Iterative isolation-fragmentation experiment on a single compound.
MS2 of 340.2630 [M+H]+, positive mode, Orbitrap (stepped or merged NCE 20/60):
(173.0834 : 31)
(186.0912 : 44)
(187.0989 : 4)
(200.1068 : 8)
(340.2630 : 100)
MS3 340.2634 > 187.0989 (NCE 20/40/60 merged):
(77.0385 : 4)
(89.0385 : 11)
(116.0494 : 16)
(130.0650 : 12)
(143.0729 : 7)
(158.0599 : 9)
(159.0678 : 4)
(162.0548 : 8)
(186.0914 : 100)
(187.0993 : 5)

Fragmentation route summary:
C23H34NO+ -(C11H21)-> C12H13NO+
formula: C23H33NO
class: Organoheterocyclic compounds > Quinolines and derivatives
smiles: CCCCC=CCCCCCCCc1cc(=O)c2ccccc2n1C
name: Evocarpine
reported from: Tetradium ruticarpum
